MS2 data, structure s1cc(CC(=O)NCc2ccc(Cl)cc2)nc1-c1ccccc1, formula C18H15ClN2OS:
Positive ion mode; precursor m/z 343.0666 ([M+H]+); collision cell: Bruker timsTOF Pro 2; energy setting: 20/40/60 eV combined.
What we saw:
intense: 125.016 [C7H6Cl+] 174.038 [C10H8NS+] 343.067 [C18H16ClN2OS+]
moderate: 70.995 89.039 [C7H5+] 104.050 [C7H6N+] 202.033 [C11H8NOS+] 298.045
faint: 99.000 162.024
CCS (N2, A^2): 185.1
